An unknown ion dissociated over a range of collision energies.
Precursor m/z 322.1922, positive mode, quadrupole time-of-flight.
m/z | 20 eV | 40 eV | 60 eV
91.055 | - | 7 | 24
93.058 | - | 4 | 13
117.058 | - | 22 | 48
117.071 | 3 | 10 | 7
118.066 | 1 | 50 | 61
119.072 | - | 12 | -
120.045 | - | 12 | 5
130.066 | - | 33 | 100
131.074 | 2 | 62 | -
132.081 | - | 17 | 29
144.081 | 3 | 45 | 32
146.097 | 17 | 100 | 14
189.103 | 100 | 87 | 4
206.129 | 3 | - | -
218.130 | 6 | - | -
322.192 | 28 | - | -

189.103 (C11H13N2O+) dominates at low energy and 130.066 (C9H8N+) at high energy.
Adduct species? [M+H]+. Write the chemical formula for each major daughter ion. 189.103 C11H13N2O+, 146.097 C10H12N+, 144.081 C10H10N+, 132.081 C9H10N+, 131.074 C9H9N+, 130.066 C9H8N+, 120.045 C7H6NO+, 118.066 C8H8N+. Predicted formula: C20H23N3O. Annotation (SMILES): O=C(NC1CC1c1ccccc1)N1CCC(Cc2ccncc2)C1.
